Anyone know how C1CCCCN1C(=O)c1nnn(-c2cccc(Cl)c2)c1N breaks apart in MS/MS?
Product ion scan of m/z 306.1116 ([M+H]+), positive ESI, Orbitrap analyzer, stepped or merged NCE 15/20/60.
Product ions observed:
* mz[69.0697]=42 "C5H9+"
* mz[84.0806]=26 "C5H10N+"
* mz[86.0962]=42 "C5H12N+"
* mz[112.0755]=100 "C6H10NO+"
* mz[132.0682]=28
* mz[165.0215]=40
* mz[178.0057]=17
* mz[193.0163]=73
* mz[195.0319]=74
* mz[196.0162]=19
* mz[278.1058]=38
* mz[306.1116]=18 "C14H17ClN5O+"
